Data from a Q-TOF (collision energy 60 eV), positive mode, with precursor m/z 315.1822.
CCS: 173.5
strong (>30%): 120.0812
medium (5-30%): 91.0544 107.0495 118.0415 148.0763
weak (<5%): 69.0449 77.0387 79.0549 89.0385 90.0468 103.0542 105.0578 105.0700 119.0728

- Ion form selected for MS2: [M+H]+
- Which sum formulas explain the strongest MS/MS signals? 148.0763 C9H10NO+; 120.0812 C8H10N+; 107.0495 C7H7O+; 91.0544 C7H7+; 90.0468 C7H6+; 77.0387 C6H5+
- Write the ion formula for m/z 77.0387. C6H5+
- Single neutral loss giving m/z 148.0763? C8H13N3O
- What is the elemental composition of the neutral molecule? C17H22N4O2
- Determine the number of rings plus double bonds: 9
- Best-matching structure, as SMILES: CNC(=O)c1ccc(CN2CC(OC)CC2c2ncc[nH]2)cc1
